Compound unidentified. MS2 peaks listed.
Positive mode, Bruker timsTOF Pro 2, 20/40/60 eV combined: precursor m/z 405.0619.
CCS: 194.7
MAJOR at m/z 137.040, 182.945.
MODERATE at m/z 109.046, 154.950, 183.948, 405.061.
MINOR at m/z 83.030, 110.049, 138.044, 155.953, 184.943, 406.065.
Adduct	[M+H]+
Formula	C19H18BrFN2O2
Smiles	Cc1cc(F)cc(C(=O)N2CCN(C(=O)c3ccc(Br)cc3)CC2)c1
